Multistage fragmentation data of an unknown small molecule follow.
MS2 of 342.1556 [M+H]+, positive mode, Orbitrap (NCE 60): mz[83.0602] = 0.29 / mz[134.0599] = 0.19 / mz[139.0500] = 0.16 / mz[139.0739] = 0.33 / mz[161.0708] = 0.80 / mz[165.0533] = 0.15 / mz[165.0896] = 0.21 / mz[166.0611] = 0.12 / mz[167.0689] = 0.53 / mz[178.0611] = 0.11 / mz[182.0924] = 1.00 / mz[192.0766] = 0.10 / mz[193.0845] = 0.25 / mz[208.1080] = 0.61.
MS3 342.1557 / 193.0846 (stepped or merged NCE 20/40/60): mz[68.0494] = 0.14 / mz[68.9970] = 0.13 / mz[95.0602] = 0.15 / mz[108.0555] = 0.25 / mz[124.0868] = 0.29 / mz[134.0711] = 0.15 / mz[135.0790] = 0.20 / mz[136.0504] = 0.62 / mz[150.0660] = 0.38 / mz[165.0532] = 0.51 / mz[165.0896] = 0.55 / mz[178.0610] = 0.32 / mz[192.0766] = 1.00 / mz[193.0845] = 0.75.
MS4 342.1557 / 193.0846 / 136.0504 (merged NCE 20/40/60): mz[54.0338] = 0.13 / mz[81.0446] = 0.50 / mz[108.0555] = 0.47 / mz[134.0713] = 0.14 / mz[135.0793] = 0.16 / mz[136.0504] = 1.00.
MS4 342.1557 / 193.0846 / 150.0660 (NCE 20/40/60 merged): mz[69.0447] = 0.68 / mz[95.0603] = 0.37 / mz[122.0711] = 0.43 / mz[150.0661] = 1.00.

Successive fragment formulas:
C17H20N5O3+, minus C8H9N2O gives C9H11N3O2+, minus C3H5O gives C6H6N3O+
C17H20N5O3+, minus C8H9N2O gives C9H11N3O2+, minus C2H3O gives C7H8N3O+
Give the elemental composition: C17H19N5O3
Top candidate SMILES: COc1cc(OC)nc(N2CCN(c3nc4ccccc4o3)CC2)n1
